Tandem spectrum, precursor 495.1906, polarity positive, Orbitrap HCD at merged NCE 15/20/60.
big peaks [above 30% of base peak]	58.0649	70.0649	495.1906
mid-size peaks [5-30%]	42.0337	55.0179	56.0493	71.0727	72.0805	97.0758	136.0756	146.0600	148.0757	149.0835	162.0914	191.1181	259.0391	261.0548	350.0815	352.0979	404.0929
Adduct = [M+H]+
Formula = C25H27ClN6O3
Smiles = c1(Nc2ncc(Cl)c(Oc3cccc(NC(=O)C=C)c3)n2)ccc(N2CCN(C)CC2)cc1OC
